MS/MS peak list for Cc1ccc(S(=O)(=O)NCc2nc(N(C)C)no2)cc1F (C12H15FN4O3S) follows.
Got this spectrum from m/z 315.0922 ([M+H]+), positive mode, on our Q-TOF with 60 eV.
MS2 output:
Tall (over 30%): m/z 83.0293, 109.0451 [C7H6F+]
Medium (5 to 30%): m/z 71.0605, 89.0394, 141.0776 [C5H9N4O+]
Short (up to 5%): m/z 85.0407 [C3H5N2O+]
CCS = 172.9
